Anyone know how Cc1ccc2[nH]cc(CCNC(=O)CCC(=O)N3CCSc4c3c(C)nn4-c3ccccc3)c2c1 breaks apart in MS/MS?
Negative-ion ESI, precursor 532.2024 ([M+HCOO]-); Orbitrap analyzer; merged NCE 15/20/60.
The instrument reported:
230.0747   100 "C12H12N3S-"; 486.1962   40 "C27H28N5O2S-"; 98.0241   34 "C4H4NO2-"; 255.1129   29; 57.9751   6; 204.0591   6 "C10H10N3S-"; 44.9976   5; 56.9798   5 "C2HS-"; 131.0607   5; 143.0607   5; 172.0872   2
